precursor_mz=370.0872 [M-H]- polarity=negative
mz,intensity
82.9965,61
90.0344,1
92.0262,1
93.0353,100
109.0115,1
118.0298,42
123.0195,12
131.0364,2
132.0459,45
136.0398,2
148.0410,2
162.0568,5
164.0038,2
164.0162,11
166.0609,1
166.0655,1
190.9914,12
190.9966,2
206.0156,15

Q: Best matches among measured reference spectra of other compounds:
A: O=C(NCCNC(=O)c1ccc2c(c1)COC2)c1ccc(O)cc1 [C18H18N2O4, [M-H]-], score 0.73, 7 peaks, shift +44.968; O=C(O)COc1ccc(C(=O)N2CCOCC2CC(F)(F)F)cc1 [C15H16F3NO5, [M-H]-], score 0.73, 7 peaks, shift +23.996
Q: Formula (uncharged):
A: C18H17N3O4S
Q: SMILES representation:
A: Cc1oc(-c2cccs2)nc1C(=O)NCCNC(=O)c1ccc(O)cc1
Q: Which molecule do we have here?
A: 4-hydroxy-N-(2-{[5-methyl-2-(thiophen-2-yl)-1,3-oxazol-4-yl]formamido}ethyl)benzamide
Q: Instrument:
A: Bruker timsTOF Pro 2
Q: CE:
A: 60 eV
Q: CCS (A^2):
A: 187.7
